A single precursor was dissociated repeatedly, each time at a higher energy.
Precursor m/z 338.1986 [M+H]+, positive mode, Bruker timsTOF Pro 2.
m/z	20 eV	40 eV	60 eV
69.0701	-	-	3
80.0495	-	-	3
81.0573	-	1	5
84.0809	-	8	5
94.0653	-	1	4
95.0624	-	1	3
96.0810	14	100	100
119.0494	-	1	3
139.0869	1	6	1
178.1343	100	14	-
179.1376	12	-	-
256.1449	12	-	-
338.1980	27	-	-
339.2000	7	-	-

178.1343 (C10H16N3+) is most intense at low collision energy but is overtaken by 96.0810 (C6H10N+) at high collision energy.
Determine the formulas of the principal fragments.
256.1449 C15H18N3O+; 178.1343 C10H16N3+; 96.0810 C6H10N+
What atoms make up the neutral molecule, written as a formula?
C19H23N5O
Predicted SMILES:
C1CC(Cn2cc(C)cn2)N(Cc2nnc(-c3ccc(C)cc3)o2)C1
